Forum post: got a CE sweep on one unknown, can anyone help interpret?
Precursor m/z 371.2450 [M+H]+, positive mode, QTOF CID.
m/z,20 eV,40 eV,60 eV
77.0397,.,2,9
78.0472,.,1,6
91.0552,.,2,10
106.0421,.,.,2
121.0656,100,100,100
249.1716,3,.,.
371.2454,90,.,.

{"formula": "C21H30N4O2", "smiles": "CCCn1cc(C(=O)NCC2CCN(Cc3ccc(OC)cc3)CC2)cn1"}
